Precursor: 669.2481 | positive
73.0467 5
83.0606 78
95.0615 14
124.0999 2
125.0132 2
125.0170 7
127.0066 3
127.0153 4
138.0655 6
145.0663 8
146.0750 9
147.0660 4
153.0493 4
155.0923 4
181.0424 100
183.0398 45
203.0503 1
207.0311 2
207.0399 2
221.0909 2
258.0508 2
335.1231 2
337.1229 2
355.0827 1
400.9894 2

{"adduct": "[2M+H]+", "formula": "C16H19ClN4O2", "fragments": "145.0663 C10H9O+; 138.0655 C6H8N3O+; 125.0170 C7H6Cl+; 95.0615 C5H7N2+; 83.0606 C4H7N2+", "diagnostic_ions": "125.0170 = chlorobenzyl", "smiles": "C1CCOc2cc(Cl)ccc2C1NC(=O)NCc1cnn(C)c1", "instrument": "Bruker timsTOF Pro 2", "collision_energy": "60 eV", "ccs": "238.8"}
